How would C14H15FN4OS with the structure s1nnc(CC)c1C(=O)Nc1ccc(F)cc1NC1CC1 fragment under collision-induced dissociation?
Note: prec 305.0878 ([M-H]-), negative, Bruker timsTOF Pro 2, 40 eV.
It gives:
# Tall (>30%)
69.989,85.012
# Medium (5-30%)
135.037 [C7H4FN2-],148.046,150.023 [C7H3FN2O-],163.031 [C8H4FN2O-],177.084 [C10H10FN2-]
# Short (<5%)
191.062 [C10H8FN2O-]
Ion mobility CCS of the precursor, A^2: 170.2
